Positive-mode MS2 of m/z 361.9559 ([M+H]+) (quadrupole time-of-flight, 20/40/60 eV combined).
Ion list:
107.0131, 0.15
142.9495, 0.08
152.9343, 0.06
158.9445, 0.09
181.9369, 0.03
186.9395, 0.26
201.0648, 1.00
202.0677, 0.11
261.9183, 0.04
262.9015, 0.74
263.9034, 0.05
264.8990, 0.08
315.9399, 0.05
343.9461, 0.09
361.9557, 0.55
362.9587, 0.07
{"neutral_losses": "H2O (water) to 343.9461", "formula": "C9H8BrN5O4S", "smiles": "c1(C(=O)O)cc(S(=O)(=O)Nc2nnn(C)n2)ccc1Br"}
